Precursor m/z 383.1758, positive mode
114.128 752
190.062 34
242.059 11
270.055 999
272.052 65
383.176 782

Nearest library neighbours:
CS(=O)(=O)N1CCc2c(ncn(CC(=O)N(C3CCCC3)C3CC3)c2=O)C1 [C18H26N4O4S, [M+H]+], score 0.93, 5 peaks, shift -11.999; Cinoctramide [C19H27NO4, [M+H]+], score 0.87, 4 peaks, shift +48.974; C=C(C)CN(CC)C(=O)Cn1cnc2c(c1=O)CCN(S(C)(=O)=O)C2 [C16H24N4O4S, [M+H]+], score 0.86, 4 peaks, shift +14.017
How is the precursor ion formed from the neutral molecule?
[M+H]+
So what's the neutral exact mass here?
382.1675
Candidate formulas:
C9H26Cl2F2N10 (-0.5 ppm), C16H31ClN2O4S (-2.0 ppm), C17H26N4O4S (+2.7 ppm), C19H33Cl2FS (+5.5 ppm), C14H30N4O4S2 (-6.1 ppm); 89 CHNOPSFCl formulas within 10 ppm
Suggest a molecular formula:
C17H26N4O4S
Can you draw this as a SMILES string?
CC1CCCC(C)N1C(=O)Cn1cnc2c(c1=O)CCN(S(C)(=O)=O)C2
Instrument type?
Bruker timsTOF Pro 2
CE:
20 eV
CCS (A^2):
195.4
